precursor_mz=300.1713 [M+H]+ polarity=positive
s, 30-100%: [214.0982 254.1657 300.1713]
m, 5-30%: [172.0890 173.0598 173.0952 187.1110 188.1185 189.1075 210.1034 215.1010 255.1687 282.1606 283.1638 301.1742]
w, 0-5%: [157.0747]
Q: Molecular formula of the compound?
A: C17H21N3O2
Q: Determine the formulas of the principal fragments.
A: 282.1606 C17H20N3O+, 254.1657 C16H20N3+, 214.0982 C12H12N3O+, 210.1034 C13H12N3+, 188.1185 C11H14N3+, 172.0890 C10H10N3+, 157.0747 C10H9N2+
Q: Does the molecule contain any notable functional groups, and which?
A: amide; alcohol; benzene ring; imidazole
Q: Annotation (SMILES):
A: Cn1c(C2CC2)nc2cc(NC(=O)C3(O)CCCC3)ccc21
Q: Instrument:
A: Bruker timsTOF Pro 2
Q: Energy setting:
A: stepped 20/40/60 eV
Q: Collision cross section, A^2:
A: 179.8
